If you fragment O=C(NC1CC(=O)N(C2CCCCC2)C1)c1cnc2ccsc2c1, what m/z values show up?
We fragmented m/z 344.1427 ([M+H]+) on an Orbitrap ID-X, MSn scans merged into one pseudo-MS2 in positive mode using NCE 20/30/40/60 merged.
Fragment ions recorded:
- intermediate, 5–30 %: 56.0494,83.0854,134.0058,162.0007
- dominant, > 30 %: 55.0542,84.0443,166.1226,179.0273
